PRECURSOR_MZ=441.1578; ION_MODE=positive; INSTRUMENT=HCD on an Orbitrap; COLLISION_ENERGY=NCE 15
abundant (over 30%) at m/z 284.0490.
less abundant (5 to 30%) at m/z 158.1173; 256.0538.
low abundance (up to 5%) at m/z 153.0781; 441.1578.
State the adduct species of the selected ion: [M+H]+
Deduce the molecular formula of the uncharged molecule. C22H24N4O4S
Assign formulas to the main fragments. 284.0490 C14H10N3O2S+, 256.0538 C13H10N3OS+, 158.1173 C8H16NO2+
Proper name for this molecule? ETHYL 1-(2-{7-METHYL-4-OXO-2-PHENYL-4H,5H-[1,3]THIAZOLO[4,5-D]PYRIDAZIN-5-YL}ACETYL)PIPERIDINE-4-CARBOXYLATE
Proposed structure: CCOC(=O)C1CCN(C(=O)Cn2nc(C)c3sc(-c4ccccc4)nc3c2=O)CC1
